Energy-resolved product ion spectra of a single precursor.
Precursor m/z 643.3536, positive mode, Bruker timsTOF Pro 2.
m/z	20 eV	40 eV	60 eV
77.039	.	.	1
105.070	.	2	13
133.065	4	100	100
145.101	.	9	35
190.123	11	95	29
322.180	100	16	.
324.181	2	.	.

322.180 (C21H24NO2+) dominates at low energy and 133.065 (C9H9O+) at high energy.
1. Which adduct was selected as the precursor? [2M+H]+
2. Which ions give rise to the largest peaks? 322.180 C21H24NO2+, 190.123 C12H16NO+, 145.101 C11H13+, 133.065 C9H9O+, 105.070 C8H9+
3. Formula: C21H23NO2
4. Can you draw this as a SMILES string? O=C(Cc1ccc2c(c1)CCCC2)NC1CCOc2ccccc21
